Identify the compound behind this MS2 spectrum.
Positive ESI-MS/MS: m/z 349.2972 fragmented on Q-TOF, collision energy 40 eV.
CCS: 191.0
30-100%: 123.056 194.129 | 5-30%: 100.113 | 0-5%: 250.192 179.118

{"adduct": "[M+H]+", "precursor_ion": "C20H37N4O+", "formula": "C20H36N4O", "groups": "amide, tertiary amine, piperidine, pyrazole", "smiles": "CCc1c(C(=O)NCC(C)(C)N2CCCC(C)C2)cnn1C(C)(C)C"}
